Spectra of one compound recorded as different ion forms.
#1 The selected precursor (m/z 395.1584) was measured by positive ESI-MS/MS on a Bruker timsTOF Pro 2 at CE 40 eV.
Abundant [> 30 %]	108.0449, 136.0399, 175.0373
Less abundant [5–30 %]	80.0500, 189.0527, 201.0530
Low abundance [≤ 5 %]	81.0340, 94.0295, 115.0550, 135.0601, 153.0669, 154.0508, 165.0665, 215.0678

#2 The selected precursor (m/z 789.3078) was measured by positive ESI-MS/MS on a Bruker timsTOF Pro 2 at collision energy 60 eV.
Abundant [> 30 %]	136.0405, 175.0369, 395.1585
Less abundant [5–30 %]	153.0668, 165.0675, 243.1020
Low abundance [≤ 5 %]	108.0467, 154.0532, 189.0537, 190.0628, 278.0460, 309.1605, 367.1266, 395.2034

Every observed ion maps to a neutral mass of 394.1511 from 395.1584 as [M+H]+; 394.1503 from 789.3078 as [2M+H]+.
State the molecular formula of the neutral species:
C20H21F3N2O3
Assign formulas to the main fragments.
from the [M+H]+ precursor, 201.0530 C10H8F3O+, 189.0527 C9H8F3O+, 175.0373 C8H6F3O+, 108.0449 C6H6NO+, 80.0500 C5H6N+
Can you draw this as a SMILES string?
CC1(Cc2ccc(OC(F)(F)F)cc2)CCCN1C(=O)c1ncoc1C1CC1
